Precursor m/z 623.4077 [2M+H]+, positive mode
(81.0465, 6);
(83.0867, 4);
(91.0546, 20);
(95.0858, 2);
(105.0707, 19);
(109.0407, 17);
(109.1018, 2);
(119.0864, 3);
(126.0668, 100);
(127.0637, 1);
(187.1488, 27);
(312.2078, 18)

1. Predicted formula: C19H25N3O
2. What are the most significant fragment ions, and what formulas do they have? 312.2078 C19H26N3O+; 187.1488 C14H19+; 126.0668 C5H8N3O+; 105.0707 C8H9+; 91.0546 C7H7+
3. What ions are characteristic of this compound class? 91.0546 = benzyl/tropylium
4. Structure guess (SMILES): O=C(Cc1ccn[nH]1)NC(CC1CCCCC1)c1ccccc1
5. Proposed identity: N-(2-cyclohexyl-1-phenylethyl)-2-(1H-pyrazol-5-yl)acetamide
6. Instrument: Bruker timsTOF Pro 2
7. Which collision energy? 40 eV
8. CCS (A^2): 263.5
